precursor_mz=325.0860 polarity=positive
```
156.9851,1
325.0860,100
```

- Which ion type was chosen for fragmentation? [M+H]+
- Candidate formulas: C14H14ClFN4O2 (-0.6 ppm), C9H11F3N6O4 (-2.0 ppm), C10H20F3O4PS (+4.7 ppm); 44 CHNOPSFCl formulas within 5 ppm
- Proposed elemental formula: C14H14ClFN4O2
- What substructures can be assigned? amide, methoxy, benzene ring, pyrimidine, aryl fluoride, aryl chloride
- SMILES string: COc1ncc(NC(=O)c2ccc(F)cc2Cl)c(N(C)C)n1
- MS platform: Orbitrap ID-X
- CE: NCE 20%
